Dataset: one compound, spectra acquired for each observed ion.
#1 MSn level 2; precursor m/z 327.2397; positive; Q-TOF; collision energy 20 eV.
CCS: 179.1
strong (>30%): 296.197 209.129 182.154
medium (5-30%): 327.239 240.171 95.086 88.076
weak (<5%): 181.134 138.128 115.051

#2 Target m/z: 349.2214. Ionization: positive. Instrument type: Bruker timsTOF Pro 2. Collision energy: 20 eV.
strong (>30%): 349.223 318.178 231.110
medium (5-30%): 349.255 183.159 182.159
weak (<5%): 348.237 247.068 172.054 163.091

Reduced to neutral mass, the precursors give 326.2324 from 327.2397 as [M+H]+, 326.2322 from 349.2214 as [M+Na]+.
Formula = C16H30N4O3
Fragments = from the [M+H]+ precursor, 296.197 C15H26N3O3+, 240.171 C12H22N3O2+, 209.129 C11H17N2O2+, 182.154 C11H20NO+, 88.076 C4H10NO+
Smiles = CNC(=O)NC(=O)C(C)NCC1(N2CCOCC2)CCCCC1
Name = 3-methyl-1-[2-({[1-(morpholin-4-yl)cyclohexyl]methyl}amino)propanoyl]urea
